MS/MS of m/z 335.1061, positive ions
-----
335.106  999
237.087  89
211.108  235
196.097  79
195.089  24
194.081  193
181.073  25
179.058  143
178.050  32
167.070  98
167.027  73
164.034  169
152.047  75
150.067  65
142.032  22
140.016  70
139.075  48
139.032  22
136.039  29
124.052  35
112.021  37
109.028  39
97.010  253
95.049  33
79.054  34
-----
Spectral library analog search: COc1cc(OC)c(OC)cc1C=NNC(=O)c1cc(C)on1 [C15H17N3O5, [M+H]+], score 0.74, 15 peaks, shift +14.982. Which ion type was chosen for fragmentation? [M+H]+. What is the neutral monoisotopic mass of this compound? 334.0987. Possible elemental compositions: C16H18N2O4S (+0.3 ppm), C15H20ClFO5 (+1.5 ppm), C24H14O2 (-1.7 ppm), C9H15F5N6S (-3.2 ppm); 47 CHNOPSFCl formulas within 5 ppm. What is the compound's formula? C16H18N2O4S. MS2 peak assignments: 211.108 C10H15N2O3+, 194.081 C10H12NO3+, 179.058 C9H9NO3+, 167.070 C9H11O3+, 97.010 C5H5S+. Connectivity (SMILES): c1c(OC)c(C=NNC(=O)Cc2cccs2)cc(OC)c1OC. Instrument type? Orbitrap ID-X. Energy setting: merged NCE 20/30/60.
